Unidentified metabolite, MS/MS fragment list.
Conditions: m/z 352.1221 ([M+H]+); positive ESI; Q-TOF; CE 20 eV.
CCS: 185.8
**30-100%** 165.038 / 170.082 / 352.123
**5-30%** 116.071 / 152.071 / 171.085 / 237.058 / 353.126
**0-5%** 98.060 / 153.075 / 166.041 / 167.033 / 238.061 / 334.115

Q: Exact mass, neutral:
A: 351.1140
Q: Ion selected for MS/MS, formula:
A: C17H22NO5S+
Q: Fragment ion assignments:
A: 170.082 C8H12NO3+; 165.038 C9H9OS+; 116.071 C5H10NO2+
Q: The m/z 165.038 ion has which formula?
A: C9H9OS+
Q: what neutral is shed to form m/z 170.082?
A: C9H10O2S
Q: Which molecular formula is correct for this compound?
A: C17H21NO5S
Q: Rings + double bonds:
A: 8
Q: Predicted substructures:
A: carboxylic acid, amide, sulfone, benzene ring, pyrrolidine
Q: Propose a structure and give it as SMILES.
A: O=C(O)C1CCN(C(=O)CCS(=O)(=O)c2ccc3c(c2)CCC3)C1
Q: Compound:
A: 1-[3-(2,3-dihydro-1H-indene-5-sulfonyl)propanoyl]pyrrolidine-3-carboxylic acid
